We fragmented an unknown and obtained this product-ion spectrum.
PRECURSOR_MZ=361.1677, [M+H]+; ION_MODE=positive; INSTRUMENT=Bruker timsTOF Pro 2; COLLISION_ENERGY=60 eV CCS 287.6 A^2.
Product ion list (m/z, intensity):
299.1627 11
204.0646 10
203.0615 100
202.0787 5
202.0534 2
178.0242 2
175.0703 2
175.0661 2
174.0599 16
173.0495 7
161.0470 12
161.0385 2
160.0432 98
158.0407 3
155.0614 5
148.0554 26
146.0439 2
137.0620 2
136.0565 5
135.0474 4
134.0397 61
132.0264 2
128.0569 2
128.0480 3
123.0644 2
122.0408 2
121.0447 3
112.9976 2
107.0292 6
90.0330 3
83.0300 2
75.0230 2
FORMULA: C18H21FN4O3
SMILES: Cc1cc(C(=O)N2CC(OC(=O)NC(C)C)C2)nn1-c1ccc(F)cc1
